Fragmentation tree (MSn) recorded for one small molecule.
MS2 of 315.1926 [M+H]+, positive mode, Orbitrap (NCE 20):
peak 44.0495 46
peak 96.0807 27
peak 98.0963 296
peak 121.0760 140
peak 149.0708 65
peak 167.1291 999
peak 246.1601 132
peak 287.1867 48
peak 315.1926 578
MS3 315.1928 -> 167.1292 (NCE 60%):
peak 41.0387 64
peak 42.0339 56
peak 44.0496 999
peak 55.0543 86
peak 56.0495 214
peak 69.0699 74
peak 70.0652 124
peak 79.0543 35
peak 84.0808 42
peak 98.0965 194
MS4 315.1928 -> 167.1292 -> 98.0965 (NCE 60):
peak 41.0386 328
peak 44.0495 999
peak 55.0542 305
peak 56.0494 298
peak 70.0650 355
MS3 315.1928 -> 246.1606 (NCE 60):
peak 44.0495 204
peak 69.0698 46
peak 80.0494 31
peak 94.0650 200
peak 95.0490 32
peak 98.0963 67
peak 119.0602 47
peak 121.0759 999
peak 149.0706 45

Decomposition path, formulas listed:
C16H23N6O+ -(C8H8N2O)-> C8H15N4+ -(C2H3N3)-> C6H12N+
C16H23N6O+ -(C2H3N3)-> C14H20N3O+
Candidate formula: C16H22N6O. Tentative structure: O=C(C1CCc2cn[nH]c2C1)N1CCCC(Cn2ccnn2)C1.
